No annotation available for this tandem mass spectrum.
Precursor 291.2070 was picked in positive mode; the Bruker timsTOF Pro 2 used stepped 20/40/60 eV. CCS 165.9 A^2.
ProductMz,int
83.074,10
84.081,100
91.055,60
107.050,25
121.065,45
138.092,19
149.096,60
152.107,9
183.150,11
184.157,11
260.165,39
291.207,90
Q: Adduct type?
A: [M+H]+
Q: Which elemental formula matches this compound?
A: C17H26N2O2
Q: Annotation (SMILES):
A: c1cccc(C)c1OC(CC)C(=O)N1CCCC(NC)C1
Q: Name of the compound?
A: 1-[3-(methylamino)piperidin-1-yl]-2-(2-methylphenoxy)butan-1-one
